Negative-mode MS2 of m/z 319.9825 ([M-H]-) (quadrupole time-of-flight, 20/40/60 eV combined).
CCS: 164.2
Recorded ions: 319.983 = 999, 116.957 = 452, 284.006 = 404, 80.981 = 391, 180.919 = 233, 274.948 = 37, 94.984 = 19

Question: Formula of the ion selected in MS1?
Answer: C11H11ClNO4S2-
Question: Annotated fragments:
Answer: 284.006 C11H10NO4S2-; 274.948 C9H6ClNO3S2-; 180.919 C4H2ClO2S2-; 116.957 C4H2ClS-; 80.981 C4HS-
Question: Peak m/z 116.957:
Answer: C4H2ClS-
Question: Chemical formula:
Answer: C11H12ClNO4S2
Question: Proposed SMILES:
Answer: COCC(NS(=O)(=O)c1ccc(Cl)s1)c1ccco1
